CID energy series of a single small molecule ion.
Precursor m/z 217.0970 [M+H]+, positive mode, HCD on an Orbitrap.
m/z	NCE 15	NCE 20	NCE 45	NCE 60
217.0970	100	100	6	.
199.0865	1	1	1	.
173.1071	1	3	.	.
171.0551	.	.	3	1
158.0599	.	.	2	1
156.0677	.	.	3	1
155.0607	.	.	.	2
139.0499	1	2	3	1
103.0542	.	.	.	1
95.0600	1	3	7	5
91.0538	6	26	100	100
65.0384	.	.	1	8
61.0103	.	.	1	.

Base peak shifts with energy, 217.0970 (C12H13N2O2+) first, then 91.0538 (C7H7+) at the top of the ramp.
Fragments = 91.0538 C7H7+
Formula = C12H12N2O2
Smiles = Cn1ncc(C(=O)O)c1Cc1ccccc1
Name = 5-benzyl-1-methyl-1H-pyrazole-4-carboxylic acid
